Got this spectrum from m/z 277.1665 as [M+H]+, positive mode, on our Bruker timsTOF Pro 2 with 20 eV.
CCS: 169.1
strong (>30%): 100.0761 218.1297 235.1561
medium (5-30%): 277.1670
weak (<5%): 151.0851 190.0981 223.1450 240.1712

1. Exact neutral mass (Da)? 276.1586
2. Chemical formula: C14H20N4O2
3. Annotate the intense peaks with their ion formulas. 235.1561 C12H19N4O+, 218.1297 C12H16N3O+, 100.0761 C5H10NO+
4. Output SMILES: CCc1nn(CCCNC(C)=O)c(=O)c(C#N)c1CC
